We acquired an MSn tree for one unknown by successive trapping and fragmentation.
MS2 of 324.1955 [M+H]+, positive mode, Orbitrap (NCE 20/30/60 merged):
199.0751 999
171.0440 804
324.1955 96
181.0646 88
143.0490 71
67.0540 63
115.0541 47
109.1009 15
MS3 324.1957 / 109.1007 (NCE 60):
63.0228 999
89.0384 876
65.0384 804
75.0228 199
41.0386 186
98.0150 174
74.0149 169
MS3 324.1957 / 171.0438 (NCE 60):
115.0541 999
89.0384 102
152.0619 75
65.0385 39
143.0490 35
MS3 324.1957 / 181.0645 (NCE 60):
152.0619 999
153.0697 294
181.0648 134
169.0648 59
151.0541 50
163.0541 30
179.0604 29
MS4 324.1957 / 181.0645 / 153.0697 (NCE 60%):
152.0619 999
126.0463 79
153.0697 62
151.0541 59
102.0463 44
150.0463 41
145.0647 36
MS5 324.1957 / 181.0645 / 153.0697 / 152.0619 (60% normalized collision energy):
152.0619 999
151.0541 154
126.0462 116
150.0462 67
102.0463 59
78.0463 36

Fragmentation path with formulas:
C21H26NO2+, minus C13H13NO2 gives C8H13+
C21H26NO2+, minus C10H19N gives C11H7O2+
C21H26NO2+, minus C8H17NO gives C13H9O+, minus CO gives C12H9+, minus H gives C12H8+
Q: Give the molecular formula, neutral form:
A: C21H25NO2
Q: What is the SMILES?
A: c1ccc2c(C(=O)NCCC3=CCCCC3)c(OCC)ccc2c1
